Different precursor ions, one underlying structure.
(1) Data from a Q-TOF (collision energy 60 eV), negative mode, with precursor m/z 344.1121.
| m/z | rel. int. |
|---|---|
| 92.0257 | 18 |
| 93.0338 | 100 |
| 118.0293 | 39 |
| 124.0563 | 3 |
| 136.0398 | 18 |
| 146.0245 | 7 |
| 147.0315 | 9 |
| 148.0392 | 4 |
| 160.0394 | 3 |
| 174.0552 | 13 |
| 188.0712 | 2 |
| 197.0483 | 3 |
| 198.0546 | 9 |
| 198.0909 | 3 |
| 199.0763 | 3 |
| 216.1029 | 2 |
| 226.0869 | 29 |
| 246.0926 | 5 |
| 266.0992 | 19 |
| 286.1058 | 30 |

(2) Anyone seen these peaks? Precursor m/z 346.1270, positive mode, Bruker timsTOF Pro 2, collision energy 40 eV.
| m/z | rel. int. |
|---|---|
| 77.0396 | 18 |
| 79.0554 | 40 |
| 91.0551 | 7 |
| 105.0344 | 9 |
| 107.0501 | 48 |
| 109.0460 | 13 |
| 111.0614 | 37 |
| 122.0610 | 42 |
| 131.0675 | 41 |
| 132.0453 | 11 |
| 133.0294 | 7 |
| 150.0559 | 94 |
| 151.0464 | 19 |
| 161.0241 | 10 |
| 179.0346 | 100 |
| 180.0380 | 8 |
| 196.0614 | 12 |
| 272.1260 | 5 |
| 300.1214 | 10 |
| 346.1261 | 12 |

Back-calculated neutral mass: 345.1194 from 344.1121 as [M-H]-; 345.1197 from 346.1270 as [M+H]+.
So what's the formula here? C16H18F3NO4
Identify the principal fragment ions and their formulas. from the [M-H]- precursor, 286.1058 C14H15F3NO2-, 266.0992 C14H14F2NO2-, 226.0869 C14H12NO2-, 118.0293 C7H4NO-, 93.0338 C6H5O-
Proposed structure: O=C(O)COc1cccc(C(=O)NC2CCCCC2C(F)(F)F)c1
